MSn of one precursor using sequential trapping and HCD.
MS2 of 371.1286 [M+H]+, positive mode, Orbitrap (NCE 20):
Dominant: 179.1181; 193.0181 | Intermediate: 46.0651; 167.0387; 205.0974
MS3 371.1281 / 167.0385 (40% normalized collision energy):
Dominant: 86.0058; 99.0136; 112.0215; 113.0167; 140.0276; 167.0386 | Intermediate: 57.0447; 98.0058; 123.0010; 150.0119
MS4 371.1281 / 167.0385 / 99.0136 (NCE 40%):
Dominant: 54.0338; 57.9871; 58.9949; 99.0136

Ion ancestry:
C17H19N6O2S+, minus C11H12N2O2 gives C6H7N4S+
Based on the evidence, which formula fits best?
C17H18N6O2S
Predicted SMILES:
c1cccc(NC(=O)Nc2cn[nH]c2-c2nccs2)c1CC(=O)N(C)C
